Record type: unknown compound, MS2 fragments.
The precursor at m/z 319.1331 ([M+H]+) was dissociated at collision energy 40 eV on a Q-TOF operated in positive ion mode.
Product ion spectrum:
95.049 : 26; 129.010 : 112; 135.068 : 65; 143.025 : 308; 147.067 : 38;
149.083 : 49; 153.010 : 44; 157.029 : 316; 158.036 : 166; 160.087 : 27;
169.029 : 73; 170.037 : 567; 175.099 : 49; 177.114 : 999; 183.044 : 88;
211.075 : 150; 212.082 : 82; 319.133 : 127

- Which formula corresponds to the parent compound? C16H19ClN4O
- Can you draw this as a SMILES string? Cc1ccc(OC2CCN(c3ncnc(N)c3Cl)CC2)cc1
